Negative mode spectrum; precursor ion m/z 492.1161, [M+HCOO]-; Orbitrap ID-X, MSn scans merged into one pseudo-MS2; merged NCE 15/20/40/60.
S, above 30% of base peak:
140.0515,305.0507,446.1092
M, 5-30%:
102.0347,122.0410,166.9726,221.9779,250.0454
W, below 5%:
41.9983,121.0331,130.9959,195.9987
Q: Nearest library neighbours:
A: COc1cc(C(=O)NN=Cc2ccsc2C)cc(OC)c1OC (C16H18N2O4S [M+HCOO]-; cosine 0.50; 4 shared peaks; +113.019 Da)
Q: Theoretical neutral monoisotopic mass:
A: 447.1184
Q: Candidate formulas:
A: C22H23ClFN3O2S (-1.0 ppm), C14H25Cl2F2N7OS (-1.7 ppm), C14H27ClF4NO6P (-4.8 ppm); 132 CHNOPSFCl formulas within 5 ppm
Q: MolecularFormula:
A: C22H23ClFN3O2S
Q: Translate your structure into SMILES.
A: CC(C)(C)c1nc(-c2cccc(Cl)c2)c(CNC(=O)Nc2ccc(CO)c(F)c2)s1
